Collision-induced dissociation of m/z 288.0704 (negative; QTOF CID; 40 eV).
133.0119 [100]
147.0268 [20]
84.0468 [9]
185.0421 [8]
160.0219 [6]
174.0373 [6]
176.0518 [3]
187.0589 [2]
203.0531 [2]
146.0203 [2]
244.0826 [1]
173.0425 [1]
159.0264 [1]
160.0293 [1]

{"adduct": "[M-H]-", "formula": "C15H15NO3S", "precursor_ion": "C15H14NO3S-", "fragments": "174.0373 C10H8NS-, 160.0219 C9H6NS-, 147.0268 C9H7S-, 133.0119 C8H5S-, 84.0468 C4H6NO-", "smiles": "CN(Cc1csc2ccccc12)C(=O)C1(C(=O)O)CC1"}
